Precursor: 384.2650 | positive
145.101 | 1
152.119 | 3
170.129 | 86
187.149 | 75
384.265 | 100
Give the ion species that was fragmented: [M+H]+
What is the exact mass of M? 383.2573
Formulas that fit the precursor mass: C15H35ClFN7O (+0.4 ppm), C23H33N3O2 (+1.2 ppm), C15H38ClN7S (-5.4 ppm), C12H33N9O5 (-7.2 ppm); 32 CHNOPSFCl formulas within 10 ppm
Which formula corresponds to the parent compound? C23H33N3O2
Single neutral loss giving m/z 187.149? C9H15N3O2
RDB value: 9
Give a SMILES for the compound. CC(C)c1ccc(C2(C(=O)N3CCCC(N4CCNC4=O)C3)CCCC2)cc1
Which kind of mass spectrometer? Bruker timsTOF Pro 2
Energy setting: 20 eV
Collision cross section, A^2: 192.3
